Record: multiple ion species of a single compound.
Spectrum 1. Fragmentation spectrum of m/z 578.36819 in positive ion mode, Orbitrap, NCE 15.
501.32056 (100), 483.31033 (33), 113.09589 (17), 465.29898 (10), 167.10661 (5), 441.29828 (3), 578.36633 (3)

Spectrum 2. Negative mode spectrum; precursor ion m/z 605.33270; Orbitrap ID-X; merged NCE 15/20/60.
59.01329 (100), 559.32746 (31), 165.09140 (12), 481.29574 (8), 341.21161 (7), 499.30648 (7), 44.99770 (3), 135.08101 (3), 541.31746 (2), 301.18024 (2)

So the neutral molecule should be 560.3344 from 578.36819 as [M+NH4]+; 560.3345 from 605.33270 as [M+HCOO]-.
Formula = C32H48O8
Fragments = from the [M+HCOO]- precursor, 559.32746 C32H47O8-, 481.29574 C30H41O5-, 341.21161 C22H29O3-, 165.09140 C10H13O2-, 59.01329 C2H3O2-
Class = Lipids and lipid-like molecules > Steroids and steroid derivatives
Np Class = Terpenoids / Triterpenoids / Cucurbitane triterpenoids
Smiles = OC1CC2C(=CCC3C2(C)C(=O)CC2(C)C(C(C)(O)C(=O)CCC(C)(C)OC(C)=O)C(O)CC32C)C(C)(C)C1=O
Name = Dihydrocucurbitacin b
